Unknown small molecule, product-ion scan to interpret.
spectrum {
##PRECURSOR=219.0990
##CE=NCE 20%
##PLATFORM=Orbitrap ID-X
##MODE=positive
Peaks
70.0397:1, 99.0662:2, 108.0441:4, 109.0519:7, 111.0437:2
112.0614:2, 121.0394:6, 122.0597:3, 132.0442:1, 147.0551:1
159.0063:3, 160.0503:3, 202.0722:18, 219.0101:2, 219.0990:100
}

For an [M+H]+ ion, the uncharged species has mass 219.0990 - 1.0073 = 218.0917 Da.
Searched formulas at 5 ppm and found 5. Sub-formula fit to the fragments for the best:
C9H10N6O +0.5 ppm, 91%
C11H13F3O -0.6 ppm, 0%
C9H18N2S2 +2.7 ppm, 34%
C14H12F2 +4.7 ppm, 0%
C6H11FN6O2 -4.7 ppm, 49%
Peak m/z 202.0722 is consistent with C9H8N5O+, a subformula of C9H10N6O but not of C6H11FN6O2.
Preferred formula C9H10N6O -- +0.5 ppm, RDBE 8, strongest fragment support.
Fragment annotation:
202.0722 C9H8N5O+, loss of ammonia (H3N)
121.0394 C6H5N2O+, loss of C3H6N4
Matched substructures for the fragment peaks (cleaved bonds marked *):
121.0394 *N=Nc1ccc(O)cc1
To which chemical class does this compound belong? Benzenoids > Phenols > 1-hydroxy-2-unsubstituted benzenoids
In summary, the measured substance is Nc1n[nH]c(N)c1N=Nc1ccc(O)cc1, of composition C9H10N6O.
